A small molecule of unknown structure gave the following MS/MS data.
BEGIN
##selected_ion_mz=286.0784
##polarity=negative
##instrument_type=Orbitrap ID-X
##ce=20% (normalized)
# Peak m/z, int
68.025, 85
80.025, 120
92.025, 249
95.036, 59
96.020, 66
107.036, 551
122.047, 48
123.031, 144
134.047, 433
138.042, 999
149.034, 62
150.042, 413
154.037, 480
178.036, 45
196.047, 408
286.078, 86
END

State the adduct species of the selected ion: [M-H]-
Determine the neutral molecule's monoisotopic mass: 287.0866
Precursor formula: C9H12N5O6-
Fragment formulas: 154.037 C4H4N5O2-; 150.042 C5H4N5O-; 138.042 C4H4N5O-; 134.047 C5H4N5-; 107.036 C4H3N4-
Which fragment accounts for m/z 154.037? C4H4N5O2-
What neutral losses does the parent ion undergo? C5H8O4 (an anhydropentose) to 154.037
What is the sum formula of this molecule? C9H13N5O6
Rings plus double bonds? 6
Which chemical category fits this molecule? Carbohydrates and carbohydrate conjugates
Functional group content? alcohol, aniline nitrogen, nitro, pyrimidine
What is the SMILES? Nc1ncnc(NC2OC(CO)C(O)C2O)c1[N+](=O)[O-]
Identified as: Clitocine
